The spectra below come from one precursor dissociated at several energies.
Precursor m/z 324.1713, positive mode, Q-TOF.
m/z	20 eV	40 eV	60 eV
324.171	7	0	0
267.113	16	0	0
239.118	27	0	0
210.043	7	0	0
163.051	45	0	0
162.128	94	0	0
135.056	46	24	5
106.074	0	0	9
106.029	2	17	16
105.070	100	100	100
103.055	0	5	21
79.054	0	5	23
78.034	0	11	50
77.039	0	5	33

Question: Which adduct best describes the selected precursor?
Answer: [M+H]+
Question: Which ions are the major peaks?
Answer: 267.113 C16H15N2O2+, 163.051 C8H7N2O2+, 162.128 C11H16N+, 135.056 C7H7N2O+, 106.029 C6H4NO+, 105.070 C8H9+, 103.055 C8H7+, 79.054 C6H7+
Question: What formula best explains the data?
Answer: C19H21N3O2
Question: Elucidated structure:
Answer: C(c1cccc(C)c1)N(C(=O)CNC(=O)c1ccccn1)C1CC1
